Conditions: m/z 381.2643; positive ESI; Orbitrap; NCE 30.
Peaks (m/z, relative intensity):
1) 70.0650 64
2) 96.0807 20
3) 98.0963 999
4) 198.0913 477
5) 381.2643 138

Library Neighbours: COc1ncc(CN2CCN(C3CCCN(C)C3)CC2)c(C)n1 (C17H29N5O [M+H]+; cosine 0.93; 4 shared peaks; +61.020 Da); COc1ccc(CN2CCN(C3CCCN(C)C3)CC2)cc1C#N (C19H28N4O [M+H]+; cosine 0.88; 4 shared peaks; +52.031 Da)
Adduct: [M+H]+
Formula: C23H32N4O
Rdbe: 10
Smiles: Cc1ccc(-c2cc(C(=O)N3CCN(C4CCN(C)CC4)CC3)n(C)c2)cc1
Name: 1-[1-METHYL-4-(4-METHYLPHENYL)-1H-PYRROLE-2-CARBONYL]-4-(1-METHYLPIPERIDIN-4-YL)PIPERAZINE
